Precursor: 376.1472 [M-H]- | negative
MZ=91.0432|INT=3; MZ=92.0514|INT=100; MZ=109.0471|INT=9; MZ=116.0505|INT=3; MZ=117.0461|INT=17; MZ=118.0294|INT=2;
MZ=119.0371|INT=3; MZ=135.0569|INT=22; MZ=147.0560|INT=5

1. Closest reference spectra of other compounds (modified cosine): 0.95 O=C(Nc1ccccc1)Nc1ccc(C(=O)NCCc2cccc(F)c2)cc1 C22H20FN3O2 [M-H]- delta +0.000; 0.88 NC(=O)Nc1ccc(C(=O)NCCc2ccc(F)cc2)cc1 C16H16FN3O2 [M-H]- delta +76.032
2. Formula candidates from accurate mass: C16H25ClF5NO (0.0 ppm), C22H20FN3O2 (+1.4 ppm), C15H17F2N9O (+5.5 ppm); 96 CHNOPSFCl formulas within 10 ppm
3. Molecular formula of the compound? C22H20FN3O2
4. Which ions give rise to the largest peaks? 135.0569 C7H7N2O-, 117.0461 C7H5N2-, 109.0471 C7H6F-
5. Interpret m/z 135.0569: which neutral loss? C15H12FNO
6. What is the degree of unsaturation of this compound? 14
7. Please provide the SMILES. c1ccccc1NC(=O)Nc1ccc(C(=O)NCCc2ccccc2F)cc1
8. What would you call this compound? N-[2-(2-fluorophenyl)ethyl]-4-[(phenylcarbamoyl)amino]benzamide
9. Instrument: Bruker timsTOF Pro 2
10. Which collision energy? 60 eV
11. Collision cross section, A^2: 202.6
